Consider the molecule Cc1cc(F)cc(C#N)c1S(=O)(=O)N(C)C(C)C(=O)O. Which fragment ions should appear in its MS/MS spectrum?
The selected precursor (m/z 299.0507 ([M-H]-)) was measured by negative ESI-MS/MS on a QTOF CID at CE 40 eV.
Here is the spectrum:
114.0348|2
134.0412|100
148.0444|2
150.0354|6
163.0674|7
227.0290|4
CCS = 170.0
